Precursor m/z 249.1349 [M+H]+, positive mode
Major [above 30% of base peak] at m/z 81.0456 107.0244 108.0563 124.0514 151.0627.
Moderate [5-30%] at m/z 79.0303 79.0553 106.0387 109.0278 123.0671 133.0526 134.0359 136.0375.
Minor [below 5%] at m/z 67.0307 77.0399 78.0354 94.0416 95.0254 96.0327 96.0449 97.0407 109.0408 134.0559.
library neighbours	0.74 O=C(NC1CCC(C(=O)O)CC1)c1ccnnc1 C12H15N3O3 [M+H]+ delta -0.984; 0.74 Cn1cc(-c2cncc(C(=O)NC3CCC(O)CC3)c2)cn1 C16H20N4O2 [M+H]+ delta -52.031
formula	C12H16N4O2
fragments	151.0627 C6H7N4O+; 134.0359 C6H4N3O+; 133.0526 C6H5N4+; 123.0671 C5H7N4+; 79.0553 C6H7+
smiles	Cn1ncc2c(=O)n(CC3(O)CCCC3)cnc21
instrument	Bruker timsTOF Pro 2
collision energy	60 eV
ccs	157.7
